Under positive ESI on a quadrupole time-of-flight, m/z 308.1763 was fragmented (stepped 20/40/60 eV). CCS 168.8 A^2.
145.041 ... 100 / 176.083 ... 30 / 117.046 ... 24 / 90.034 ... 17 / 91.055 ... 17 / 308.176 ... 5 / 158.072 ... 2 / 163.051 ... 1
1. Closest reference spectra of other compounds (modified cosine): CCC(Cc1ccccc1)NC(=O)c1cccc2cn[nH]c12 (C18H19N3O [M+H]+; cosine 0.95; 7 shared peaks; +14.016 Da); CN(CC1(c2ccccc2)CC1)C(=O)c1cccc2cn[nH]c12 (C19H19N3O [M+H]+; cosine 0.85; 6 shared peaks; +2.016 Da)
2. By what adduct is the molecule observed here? [M+H]+
3. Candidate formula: C19H21N3O
4. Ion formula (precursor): C19H22N3O+
5. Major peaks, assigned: 176.083 C9H10N3O+; 145.041 C8H5N2O+; 117.046 C7H5N2+; 91.055 C7H7+
6. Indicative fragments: 91.055 = benzyl/tropylium
7. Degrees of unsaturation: 11
8. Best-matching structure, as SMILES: CCC(Cc1ccccc1)N(C)C(=O)c1cccc2cn[nH]c12
